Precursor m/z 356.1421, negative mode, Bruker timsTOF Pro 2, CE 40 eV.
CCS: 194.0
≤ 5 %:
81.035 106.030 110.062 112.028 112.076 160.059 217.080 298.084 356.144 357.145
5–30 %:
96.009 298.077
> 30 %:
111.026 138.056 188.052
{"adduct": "[M-H]-", "formula": "C19H20FN3O3", "groups": "amide; lactam; benzene ring; pyridine; aryl fluoride", "smiles": "CN1CCC(C(=O)NCc2ccc(Oc3cccc(F)c3)nc2)CC1=O"}
